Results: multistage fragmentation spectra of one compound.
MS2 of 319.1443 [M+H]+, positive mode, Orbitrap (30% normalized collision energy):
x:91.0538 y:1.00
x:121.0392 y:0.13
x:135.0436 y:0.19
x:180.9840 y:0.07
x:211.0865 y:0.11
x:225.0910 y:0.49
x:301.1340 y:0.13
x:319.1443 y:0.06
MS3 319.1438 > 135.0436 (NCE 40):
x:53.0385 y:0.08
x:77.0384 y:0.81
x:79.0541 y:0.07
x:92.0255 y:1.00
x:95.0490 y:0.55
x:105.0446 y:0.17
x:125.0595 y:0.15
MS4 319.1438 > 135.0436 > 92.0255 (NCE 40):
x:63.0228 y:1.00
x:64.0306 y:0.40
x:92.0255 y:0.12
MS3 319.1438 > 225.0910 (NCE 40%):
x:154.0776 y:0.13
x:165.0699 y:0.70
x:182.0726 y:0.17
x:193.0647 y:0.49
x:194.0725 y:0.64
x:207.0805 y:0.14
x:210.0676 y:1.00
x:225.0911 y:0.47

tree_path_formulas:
C20H19N2O2+ -(C12H12N2)-> C8H7O2+ -(C2H3O)-> C6H4O+
C20H19N2O2+ -(C5H6N2)-> C15H13O2+
{"formula": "C20H18N2O2", "smiles": "COc1cccc(C(=O)N(Cc2ccccc2)c2ccccn2)c1"}
